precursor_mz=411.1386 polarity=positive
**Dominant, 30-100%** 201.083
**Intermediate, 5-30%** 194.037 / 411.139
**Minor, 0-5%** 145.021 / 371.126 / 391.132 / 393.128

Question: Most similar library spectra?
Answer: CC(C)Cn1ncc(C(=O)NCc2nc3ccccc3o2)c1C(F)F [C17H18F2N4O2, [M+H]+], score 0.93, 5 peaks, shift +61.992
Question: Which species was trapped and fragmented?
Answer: [M+H]+
Question: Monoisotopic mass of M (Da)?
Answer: 410.1321
Question: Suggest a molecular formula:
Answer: C19H21ClF2N4O2
Question: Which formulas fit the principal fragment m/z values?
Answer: 201.083 C9H11F2N2O+, 194.037 C10H9ClNO+
Question: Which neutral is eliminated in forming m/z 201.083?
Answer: C10H11ClN2O
Question: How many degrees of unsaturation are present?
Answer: 10
Question: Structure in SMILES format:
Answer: CC(C)Cn1ncc(C(=O)NC2CCN(c3ccc(Cl)cc3)C2=O)c1C(F)F
Question: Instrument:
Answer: Orbitrap ID-X
Question: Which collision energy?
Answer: NCE 20
